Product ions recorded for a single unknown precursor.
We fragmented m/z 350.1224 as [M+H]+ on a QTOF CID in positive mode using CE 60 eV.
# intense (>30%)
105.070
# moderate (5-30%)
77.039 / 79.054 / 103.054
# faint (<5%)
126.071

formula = C18H20FNO3S
smiles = c1ccc(CS(=O)(=O)CCC(=O)Nc2cc(C)ccc2F)cc1C
name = N-(2-fluoro-5-methylphenyl)-3-[(3-methylphenyl)methanesulfonyl]propanamide
